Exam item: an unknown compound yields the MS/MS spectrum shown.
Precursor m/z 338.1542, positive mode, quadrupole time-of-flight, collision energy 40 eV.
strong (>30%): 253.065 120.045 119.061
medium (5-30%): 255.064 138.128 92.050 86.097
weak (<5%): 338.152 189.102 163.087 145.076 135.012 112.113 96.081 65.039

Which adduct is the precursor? [M+H]+
Based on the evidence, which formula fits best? C16H23N3O3S
What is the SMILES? Cc1ccc(C(=O)NC2CS(=O)(=O)CC2N2CCCCC2)cn1
What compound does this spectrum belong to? N-[1,1-dioxo-4-(piperidin-1-yl)-1lambda6-thiolan-3-yl]-6-methylpyridine-3-carboxamide
